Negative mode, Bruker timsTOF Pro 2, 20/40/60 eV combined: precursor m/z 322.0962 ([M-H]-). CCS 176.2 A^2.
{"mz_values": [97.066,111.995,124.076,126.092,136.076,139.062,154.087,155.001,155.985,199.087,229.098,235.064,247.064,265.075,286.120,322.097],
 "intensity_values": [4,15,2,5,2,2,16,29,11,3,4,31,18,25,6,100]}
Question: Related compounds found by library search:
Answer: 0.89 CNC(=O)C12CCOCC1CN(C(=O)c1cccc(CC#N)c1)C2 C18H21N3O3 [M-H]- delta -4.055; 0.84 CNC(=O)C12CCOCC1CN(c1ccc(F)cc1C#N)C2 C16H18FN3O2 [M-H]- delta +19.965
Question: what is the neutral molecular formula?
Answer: C15H18ClN3O3
Question: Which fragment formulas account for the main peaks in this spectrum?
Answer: 265.075 C13H14ClN2O2-; 247.064 C13H12ClN2O-; 235.064 C12H12ClN2O-; 155.001 C6H4ClN2O-; 154.087 C8H12NO2-
Question: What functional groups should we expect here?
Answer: amide; pyridine; pyrrolidine; aryl chloride
Question: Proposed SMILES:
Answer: CNC(=O)C12CCOCC1CN(C(=O)c1cncc(Cl)c1)C2
